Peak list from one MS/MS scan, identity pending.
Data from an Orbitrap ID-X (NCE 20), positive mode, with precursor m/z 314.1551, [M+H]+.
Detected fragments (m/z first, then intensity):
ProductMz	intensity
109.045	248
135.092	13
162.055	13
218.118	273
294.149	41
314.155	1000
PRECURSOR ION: C19H21FNO2+
FORMULA: C19H20FNO2
SMILES: CCCOc1cccc2c1CCN(Cc1ccc(F)cc1)C2=O
